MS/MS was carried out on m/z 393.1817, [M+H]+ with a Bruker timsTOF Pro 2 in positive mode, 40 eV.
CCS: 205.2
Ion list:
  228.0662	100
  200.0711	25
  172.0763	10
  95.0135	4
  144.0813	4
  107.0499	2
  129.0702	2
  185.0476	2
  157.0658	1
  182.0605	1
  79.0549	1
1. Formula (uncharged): C23H24N2O4
2. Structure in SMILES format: Cc1ccc(C(=O)Nc2cc(C(C)(C)C)ccc2O)cc1NC(=O)c1ccco1
3. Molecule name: N-{5-[(5-tert-butyl-2-hydroxyphenyl)carbamoyl]-2-methylphenyl}furan-2-carboxamide
